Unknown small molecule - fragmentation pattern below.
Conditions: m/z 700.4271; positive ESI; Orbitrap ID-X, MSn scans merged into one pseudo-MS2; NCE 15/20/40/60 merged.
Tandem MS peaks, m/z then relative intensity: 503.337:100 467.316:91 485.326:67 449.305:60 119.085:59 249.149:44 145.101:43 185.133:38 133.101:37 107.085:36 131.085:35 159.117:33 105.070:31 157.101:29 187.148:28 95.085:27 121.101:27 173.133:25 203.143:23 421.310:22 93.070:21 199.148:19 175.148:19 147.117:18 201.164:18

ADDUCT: [M+NH4]+
NEUTRAL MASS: 682.3928
PRECURSOR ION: C36H62NO12+
FRAGMENTS: 503.337 C30H47O6+, 485.326 C30H45O5+, 467.316 C30H43O4+
FORMULA: C36H58O12
RDBE: 8
CLASS: Triterpenoids
NP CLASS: Terpenoids > Triterpenoids
GROUPS: ester, alcohol, glycoside
SMILES: CC1(C)CCC2(C(=O)OC3OC(CO)C(O)C(O)C3O)CCC3(C)C(=CCC4C5(C)CC(O)C(O)C(C)(CO)C5C(O)CC43C)C2C1O
NAME: Combreglucoside
MAIN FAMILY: Combretaceae
